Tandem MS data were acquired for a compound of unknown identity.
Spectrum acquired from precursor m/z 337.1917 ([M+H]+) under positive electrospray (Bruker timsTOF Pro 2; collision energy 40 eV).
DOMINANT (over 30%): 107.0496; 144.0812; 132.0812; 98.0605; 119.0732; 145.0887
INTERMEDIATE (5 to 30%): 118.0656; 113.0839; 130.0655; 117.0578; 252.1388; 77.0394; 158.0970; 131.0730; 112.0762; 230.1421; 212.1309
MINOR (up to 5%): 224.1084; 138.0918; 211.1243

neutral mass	336.1838
formula	C21H24N2O2
rdbe	11
smiles	N1(CCC2CN(Cc3cccc(O)c3)c3ccccc32)CCCC1=O
name	1-(2-{1-[(3-hydroxyphenyl)methyl]-2,3-dihydro-1H-indol-3-yl}ethyl)pyrrolidin-2-one
